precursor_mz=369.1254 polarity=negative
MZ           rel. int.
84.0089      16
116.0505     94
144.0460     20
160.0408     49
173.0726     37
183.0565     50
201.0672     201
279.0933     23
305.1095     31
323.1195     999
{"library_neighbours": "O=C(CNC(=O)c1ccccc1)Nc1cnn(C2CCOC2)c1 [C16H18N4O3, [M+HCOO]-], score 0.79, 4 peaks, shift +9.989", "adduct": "[M+HCOO]-", "neutral_mass": "324.1274", "candidate_formulas": "C19H17FN2O2 (-0.6 ppm), C20H21O2P (-2.2 ppm), C13H23Cl2FN4 (-3.7 ppm); 49 CHNOPSFCl formulas within 10 ppm", "formula": "C19H17FN2O2", "fragments": "323.1195 C19H16FN2O2-; 201.0672 C11H9N2O2-; 116.0505 C8H6N-", "smiles": "O=C(c1cccc(CC#N)c1)N1CC(O)CC1c1cccc(F)c1", "instrument": "Bruker timsTOF Pro 2", "collision_energy": "20/40/60 eV combined", "ccs": "179.1"}
